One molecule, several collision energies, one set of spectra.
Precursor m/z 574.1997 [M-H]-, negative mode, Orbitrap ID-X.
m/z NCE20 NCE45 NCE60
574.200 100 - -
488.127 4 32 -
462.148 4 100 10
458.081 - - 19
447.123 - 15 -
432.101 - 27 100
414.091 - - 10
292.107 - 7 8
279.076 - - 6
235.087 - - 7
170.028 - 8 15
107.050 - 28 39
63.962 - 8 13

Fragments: 170.028 C7H8NO2S-, 107.050 C7H7O-, 63.962 O2S-
Formula: C31H33N3O6S
Smiles: COc1cc(C(=O)NS(=O)(=O)c2ccccc2C)ccc1Cc1cn(C)c2ccc(NC(=O)OC3CCCC3)cc12
Name: zafirlukast
